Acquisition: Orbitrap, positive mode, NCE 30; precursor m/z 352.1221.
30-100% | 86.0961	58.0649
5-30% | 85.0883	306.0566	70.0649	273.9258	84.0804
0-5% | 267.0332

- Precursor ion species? [M]+
- Theoretical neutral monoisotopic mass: 352.1221
- Which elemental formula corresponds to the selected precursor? C18H19F3N2S+
- Write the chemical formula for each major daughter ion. 306.0566 C16H11F3NS+, 86.0961 C5H12N+, 85.0883 C5H11N+, 70.0649 C4H8N+, 58.0649 C3H8N+
- Which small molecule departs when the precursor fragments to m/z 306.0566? C2H8N
- Based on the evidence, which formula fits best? C18H19F3N2S
- How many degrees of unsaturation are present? 9
- What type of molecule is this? Organoheterocyclic compounds > Benzothiazines > Phenothiazines
- SMILES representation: CN(C)CCCN1c2ccccc2Sc2ccc(C(F)(F)F)cc21
- Identity: triflupromazine
